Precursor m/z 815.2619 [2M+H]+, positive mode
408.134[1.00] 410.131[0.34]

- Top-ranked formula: C20H18ClN7O
- Give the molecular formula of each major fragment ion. 408.134 C20H19ClN7O+
- Instrument: Bruker timsTOF Pro 2
- Collision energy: 20 eV
- Collision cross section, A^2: 284.3
